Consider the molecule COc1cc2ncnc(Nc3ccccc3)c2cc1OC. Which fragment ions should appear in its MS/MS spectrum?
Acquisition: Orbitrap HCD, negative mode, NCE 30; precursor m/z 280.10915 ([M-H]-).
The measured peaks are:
major, >30%: [265.08466 250.06131]
moderate, 5-30%: [264.07693 280.10821]
minor, <5%: [236.08215 222.06647]
